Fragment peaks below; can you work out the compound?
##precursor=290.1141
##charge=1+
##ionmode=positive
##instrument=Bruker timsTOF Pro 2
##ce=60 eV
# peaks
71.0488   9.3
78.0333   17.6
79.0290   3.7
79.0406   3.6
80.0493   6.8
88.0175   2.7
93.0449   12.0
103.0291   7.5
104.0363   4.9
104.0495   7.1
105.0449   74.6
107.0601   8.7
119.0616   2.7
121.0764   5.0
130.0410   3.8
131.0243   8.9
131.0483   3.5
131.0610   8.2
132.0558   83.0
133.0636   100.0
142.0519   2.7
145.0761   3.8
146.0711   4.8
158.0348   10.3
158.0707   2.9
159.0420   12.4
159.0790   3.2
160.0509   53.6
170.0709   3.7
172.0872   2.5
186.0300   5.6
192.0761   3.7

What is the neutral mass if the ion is [M+H]+? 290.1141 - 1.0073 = 289.1068 Da.
Formula: C14H15N3O4, +2.0 ppm, RDBE 9 (one of 33 candidates at 10 ppm).
Annotated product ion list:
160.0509 C8H6N3O+, loss of C6H10O3
158.0348 C8H4N3O+, loss of C6H12O3
132.0558 C7H6N3+, loss of C7H10O4
78.0333 C5H4N+, loss of C9H12N2O4
71.0488 C4H7O+, loss of C10H9N3O3
Portions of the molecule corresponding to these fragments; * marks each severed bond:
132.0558 *Nc1ccn2ncc(*)c2c1
71.0488 *C1CCCO1
Identity: methyl 5-[(2R)-oxolane-2-amido]pyrazolo[1,5-a]pyridine-3-carboxylate, C14H15N3O4, structure COC(=O)c1cnn2ccc(NC(=O)C3CCCO3)cc12.
